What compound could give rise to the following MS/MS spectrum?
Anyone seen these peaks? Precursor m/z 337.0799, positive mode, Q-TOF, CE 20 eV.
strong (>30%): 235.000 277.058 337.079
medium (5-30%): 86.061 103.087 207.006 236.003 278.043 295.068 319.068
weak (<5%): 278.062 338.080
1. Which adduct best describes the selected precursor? [M+H]+
2. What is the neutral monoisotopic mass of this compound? 336.0715
3. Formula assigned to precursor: C14H17N4O2S2+
4. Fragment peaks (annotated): 278.043 C12H12N3OS2+; 277.058 C12H13N4S2+; 235.000 C10H7N2OS2+
5. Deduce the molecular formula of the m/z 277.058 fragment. C12H13N4S2+
6. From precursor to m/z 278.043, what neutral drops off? C2H5NO
7. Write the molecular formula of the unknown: C14H16N4O2S2
8. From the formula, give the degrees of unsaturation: 9
9. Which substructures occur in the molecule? amide; thioether; benzene ring
10. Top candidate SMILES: c1(SCC(=O)NCCNC(C)=O)nc(-c2ccccc2)ns1
